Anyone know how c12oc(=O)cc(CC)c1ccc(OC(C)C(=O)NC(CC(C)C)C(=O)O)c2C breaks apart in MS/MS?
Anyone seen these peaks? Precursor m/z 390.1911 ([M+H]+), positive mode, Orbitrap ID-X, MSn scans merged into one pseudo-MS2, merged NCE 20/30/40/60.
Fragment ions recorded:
Medium [5–30 %]: 116.0620 [C9H8+] | Strong [> 30 %]: 86.0963 [C5H12N+],91.0542,159.0805 [C11H11O+],203.0703 [C12H11O3+],205.0861 [C12H13O3+],231.1017 [C14H15O3+],344.1856 [C20H26NO4+]
